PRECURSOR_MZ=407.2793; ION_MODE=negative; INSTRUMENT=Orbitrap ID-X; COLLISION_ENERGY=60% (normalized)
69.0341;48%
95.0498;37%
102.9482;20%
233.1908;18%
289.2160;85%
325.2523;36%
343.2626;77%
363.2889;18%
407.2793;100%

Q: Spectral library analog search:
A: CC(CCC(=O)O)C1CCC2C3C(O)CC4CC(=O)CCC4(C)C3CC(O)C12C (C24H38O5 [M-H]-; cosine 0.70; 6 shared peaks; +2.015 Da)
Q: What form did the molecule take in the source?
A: [M-H]-
Q: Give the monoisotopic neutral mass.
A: 408.2876
Q: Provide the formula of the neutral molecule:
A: C24H40O5
Q: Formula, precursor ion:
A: C24H39O5-
Q: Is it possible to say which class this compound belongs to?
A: Steroids and steroid derivatives / Bile acids, alcohols and derivatives
Q: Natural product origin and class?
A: Terpenoids; Steroids
Q: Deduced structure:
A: CC(CCC(=O)O)C1CCC2C3C(O)CC4CC(O)CCC4(C)C3CC(O)C12C
Q: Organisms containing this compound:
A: Homo sapiens, Caenorhabditis elegans
